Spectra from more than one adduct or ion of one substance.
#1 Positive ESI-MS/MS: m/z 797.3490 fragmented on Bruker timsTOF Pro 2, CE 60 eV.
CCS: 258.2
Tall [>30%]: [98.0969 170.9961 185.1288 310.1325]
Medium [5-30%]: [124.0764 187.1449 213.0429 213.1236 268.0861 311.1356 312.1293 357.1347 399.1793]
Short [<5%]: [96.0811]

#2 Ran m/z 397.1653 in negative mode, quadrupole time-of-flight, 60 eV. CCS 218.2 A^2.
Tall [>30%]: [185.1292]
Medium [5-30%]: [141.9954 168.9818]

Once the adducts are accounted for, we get 398.1709 from 797.3490 as [2M+H]+; 398.1726 from 397.1653 as [M-H]-.
- Composition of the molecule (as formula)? C18H27ClN4O4
- Which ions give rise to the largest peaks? from the [M-H]- precursor, 185.1292 C9H17N2O2-, 168.9818 C6H2ClN2O2-, 141.9954 C5H3ClN2O-
- Identify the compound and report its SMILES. CC(C)Oc1ncc(Cl)cc1NC(=O)N1CCCC(N(C)CC(=O)O)CC1
